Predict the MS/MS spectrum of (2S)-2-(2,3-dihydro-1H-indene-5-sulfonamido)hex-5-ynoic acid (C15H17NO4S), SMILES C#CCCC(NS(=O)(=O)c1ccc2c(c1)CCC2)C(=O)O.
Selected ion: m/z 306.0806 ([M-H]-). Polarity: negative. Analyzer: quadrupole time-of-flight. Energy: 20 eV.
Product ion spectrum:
+++ above 30% of base peak: 181.0331 [C9H9O2S-]; 306.0801 [C15H16NO4S-]
++ 5-30%: 196.0441 [C9H10NO2S-]
CCS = 173.7
